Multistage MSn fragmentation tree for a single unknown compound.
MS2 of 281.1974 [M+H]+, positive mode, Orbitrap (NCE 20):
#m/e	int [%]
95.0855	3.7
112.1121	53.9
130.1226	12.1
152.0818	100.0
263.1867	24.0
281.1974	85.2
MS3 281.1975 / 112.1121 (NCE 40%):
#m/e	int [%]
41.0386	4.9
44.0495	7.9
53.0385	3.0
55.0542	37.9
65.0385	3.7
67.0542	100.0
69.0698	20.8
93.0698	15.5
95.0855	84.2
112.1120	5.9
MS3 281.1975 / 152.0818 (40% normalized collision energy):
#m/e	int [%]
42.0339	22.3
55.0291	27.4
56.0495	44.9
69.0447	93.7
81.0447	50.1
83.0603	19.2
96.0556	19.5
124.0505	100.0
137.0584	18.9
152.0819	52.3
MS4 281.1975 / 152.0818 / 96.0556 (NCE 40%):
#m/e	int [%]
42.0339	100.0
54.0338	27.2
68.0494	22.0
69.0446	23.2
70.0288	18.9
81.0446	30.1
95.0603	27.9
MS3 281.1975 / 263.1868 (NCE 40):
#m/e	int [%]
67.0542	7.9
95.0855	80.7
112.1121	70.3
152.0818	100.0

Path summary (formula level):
C14H25N4O2+, minus C7H11N3O2 gives C7H14N+
C14H25N4O2+, minus C7H15NO gives C7H10N3O+, minus C3H4O gives C4H6N3+
C14H25N4O2+, minus H2O gives C14H23N4O+
Write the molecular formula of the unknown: C14H24N4O2. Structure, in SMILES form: CCc1nn(C)cc1NC(=O)NCC1(O)CCCCC1.
